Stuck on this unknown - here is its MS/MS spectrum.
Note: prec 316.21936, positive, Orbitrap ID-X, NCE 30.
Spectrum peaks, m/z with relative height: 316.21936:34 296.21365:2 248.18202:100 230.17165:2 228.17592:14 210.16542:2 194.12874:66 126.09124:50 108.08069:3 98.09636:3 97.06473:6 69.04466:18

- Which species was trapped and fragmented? [M+H]+
- What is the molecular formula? C16H27F2N3O
- Predicted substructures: alcohol, secondary amine, imidazole
- Enter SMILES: CCC(F)(F)C(C)(C)CNC1CC(Cn2ccnc2)CC1O
